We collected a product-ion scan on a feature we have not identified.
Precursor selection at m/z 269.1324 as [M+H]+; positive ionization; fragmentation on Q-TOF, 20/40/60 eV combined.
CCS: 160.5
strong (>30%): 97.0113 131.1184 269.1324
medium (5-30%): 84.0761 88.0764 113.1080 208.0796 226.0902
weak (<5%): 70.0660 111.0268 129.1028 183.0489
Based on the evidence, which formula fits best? C13H20N2O2S
Present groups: amide; alcohol; tertiary amine; piperazine; thiophene
Write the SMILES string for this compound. O=C(CCc1cccs1)N1CCN(CCO)CC1
